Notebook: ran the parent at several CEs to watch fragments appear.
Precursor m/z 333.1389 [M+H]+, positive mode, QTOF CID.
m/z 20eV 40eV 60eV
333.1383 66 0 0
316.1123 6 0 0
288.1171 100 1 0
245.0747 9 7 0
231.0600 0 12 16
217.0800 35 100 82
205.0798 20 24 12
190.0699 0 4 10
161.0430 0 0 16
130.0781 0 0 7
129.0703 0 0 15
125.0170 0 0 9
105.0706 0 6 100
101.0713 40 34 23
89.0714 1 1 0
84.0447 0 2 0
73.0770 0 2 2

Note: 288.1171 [C15H18N3OS+] is the top peak at low CE, replaced by 105.0706 [C8H9+] once the energy is high.
{"fragments": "288.1171 C15H18N3OS+, 231.0600 C12H11N2OS+, 217.0800 C12H13N2S+, 205.0798 C11H13N2S+, 105.0706 C8H9+, 101.0713 C4H9N2O+", "formula": "C16H20N4O2S", "smiles": "Cc1cccc(Cc2cnc(NC(=O)CN(C)CC(N)=O)s2)c1"}
